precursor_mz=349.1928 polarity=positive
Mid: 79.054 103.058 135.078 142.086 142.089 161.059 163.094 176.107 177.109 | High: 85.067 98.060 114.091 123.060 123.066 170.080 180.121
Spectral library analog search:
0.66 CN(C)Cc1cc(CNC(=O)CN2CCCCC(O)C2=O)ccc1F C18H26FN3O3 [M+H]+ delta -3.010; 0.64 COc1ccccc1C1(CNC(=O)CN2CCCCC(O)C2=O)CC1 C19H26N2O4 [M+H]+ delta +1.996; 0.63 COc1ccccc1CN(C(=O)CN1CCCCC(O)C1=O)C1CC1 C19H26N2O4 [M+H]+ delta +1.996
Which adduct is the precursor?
[M+H]+
Elemental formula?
C19H25FN2O3
Top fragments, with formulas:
170.080 C8H12NO3+; 123.060 C8H8F+; 114.091 C6H12NO+
Putative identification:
N-cyclopropyl-N-[2-(3-fluorophenyl)ethyl]-2-(3-hydroxy-2-oxoazepan-1-yl)acetamide
Structure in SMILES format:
O=C1C(O)CCCCN1CC(=O)N(CCc1cccc(F)c1)C1CC1
Which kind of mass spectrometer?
Bruker timsTOF Pro 2
Energy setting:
40 eV
Collision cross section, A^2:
260.8
